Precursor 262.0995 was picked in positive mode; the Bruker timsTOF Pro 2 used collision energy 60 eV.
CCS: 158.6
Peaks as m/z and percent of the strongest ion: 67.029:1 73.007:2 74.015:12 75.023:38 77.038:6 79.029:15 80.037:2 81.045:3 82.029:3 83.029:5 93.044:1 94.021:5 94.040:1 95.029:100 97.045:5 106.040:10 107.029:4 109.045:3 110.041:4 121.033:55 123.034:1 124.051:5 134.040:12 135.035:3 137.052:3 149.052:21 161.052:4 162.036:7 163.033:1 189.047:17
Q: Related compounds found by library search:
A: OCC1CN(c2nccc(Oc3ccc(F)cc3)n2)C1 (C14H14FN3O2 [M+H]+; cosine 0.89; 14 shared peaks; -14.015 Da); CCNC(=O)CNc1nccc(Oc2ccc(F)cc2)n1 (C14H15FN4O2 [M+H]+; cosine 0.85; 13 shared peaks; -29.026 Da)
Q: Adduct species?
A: [M+H]+
Q: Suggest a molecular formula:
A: C13H12FN3O2
Q: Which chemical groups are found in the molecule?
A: alcohol, benzene ring, pyrimidine, aryl fluoride
Q: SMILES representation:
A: OC1CN(c2nccc(Oc3ccc(F)cc3)n2)C1
Q: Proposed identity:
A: 1-[4-(4-fluorophenoxy)pyrimidin-2-yl]azetidin-3-ol
